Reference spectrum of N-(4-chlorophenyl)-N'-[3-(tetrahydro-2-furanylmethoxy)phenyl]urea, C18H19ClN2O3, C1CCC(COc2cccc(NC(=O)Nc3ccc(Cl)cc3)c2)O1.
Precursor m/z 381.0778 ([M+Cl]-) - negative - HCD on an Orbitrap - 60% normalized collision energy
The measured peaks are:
intense, over 30%: [126.0109,192.1021]
moderate, 5 to 30%: [107.0370]
faint, up to 5%: [108.0449]
